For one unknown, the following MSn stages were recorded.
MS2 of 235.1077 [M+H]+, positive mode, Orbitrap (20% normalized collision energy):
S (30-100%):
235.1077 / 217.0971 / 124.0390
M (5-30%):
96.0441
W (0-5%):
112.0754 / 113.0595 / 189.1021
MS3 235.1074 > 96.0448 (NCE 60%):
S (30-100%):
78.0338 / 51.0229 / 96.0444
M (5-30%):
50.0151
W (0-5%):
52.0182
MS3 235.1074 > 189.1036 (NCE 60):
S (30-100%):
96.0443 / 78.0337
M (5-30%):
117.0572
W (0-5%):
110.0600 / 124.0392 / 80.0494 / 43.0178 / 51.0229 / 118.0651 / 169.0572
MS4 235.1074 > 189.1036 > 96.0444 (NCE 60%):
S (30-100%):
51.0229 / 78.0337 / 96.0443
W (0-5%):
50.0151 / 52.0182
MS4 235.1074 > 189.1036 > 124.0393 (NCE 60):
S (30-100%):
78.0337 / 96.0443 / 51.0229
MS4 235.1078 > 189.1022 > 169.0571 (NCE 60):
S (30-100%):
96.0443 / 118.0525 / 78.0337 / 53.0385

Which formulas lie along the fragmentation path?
C12H15N2O3+ -(C7H9NO2)-> C5H6NO+
C12H15N2O3+ -(CH2O2)-> C11H13N2O+ -(C6H7N)-> C5H6NO+
Formula	C12H14N2O3
Smiles	C1CCN(C(=O)c2ccccn2)CC1C(=O)O
